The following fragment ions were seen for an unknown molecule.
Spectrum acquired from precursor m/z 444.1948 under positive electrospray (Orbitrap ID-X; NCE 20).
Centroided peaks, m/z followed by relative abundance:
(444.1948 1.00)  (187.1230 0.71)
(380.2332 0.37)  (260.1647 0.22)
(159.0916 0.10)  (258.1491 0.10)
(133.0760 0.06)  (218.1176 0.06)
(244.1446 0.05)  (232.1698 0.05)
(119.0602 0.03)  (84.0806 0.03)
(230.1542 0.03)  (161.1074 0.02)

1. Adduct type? [M+H]+
2. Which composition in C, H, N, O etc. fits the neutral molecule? C23H29N3O4S
3. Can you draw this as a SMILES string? c1ccc2c(c1)N(C1CCN(C(=O)COc3ccc(C(C)C)cc3)CC1)S(=O)(=O)N2C
